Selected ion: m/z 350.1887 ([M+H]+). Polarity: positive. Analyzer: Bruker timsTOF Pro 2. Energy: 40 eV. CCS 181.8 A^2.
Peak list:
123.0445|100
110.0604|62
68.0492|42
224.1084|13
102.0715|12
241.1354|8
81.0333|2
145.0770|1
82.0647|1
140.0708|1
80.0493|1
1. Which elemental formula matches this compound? C18H24FN3O3
2. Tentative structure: Cc1cc(C(=O)NCC2CC(F)CN2Cc2c(C)noc2C)c(C)o1
